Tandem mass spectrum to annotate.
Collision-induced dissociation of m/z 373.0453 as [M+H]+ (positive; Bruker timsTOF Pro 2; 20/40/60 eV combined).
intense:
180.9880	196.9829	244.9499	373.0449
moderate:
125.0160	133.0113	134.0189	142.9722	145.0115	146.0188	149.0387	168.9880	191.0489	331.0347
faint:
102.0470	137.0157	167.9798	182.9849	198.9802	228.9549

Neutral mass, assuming [M+H]+: 373.0453 - 1.0073 = 372.0380 Da.
We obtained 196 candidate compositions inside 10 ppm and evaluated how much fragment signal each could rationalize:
C11H18FN2O5PS2 +0.4 ppm, 91%
C23H13ClOS +1.2 ppm, 80%
C15H14ClF5OS +1.7 ppm, 84%
C15H9ClN6O4 +1.7 ppm, 80%
C15H17ClN2O3S2 +3.0 ppm, 99%
C15H17ClN2O3S2 explains the most fragment signal, so it is taken as the formula (+3.0 ppm, 8 rings plus double bonds).
Peak-by-peak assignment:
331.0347 C13H16ClN2O2S2+, loss of ketene (C2H2O)
244.9499 C9H6ClO2S2+, loss of C6H12N2O
228.9549 C9H6ClOS2+, loss of C6H12N2O2
180.9880 C9H6ClS+, loss of C6H12N2O3S
168.9880 C8H6ClS+, loss of C7H12N2O3S
146.0188 C9H6S+, loss of C6H12ClN2O3S
145.0115 C9H5S+, loss of C6H13ClN2O3S
133.0113 C8H5S+, loss of C7H13ClN2O3S
125.0160 C7H6Cl+, loss of C8H12N2O3S2; chlorobenzyl
Solution: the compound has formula C15H17ClN2O3S2 and SMILES CC(=O)N1CCC(NS(=O)(=O)c2c(C)sc3ccc(Cl)cc23)C1.
